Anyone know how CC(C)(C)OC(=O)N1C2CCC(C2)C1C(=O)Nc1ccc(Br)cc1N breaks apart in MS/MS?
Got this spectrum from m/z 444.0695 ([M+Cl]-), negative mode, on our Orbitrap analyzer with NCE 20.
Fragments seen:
290.028: 21
316.007: 11
334.018: 100
408.090: 15
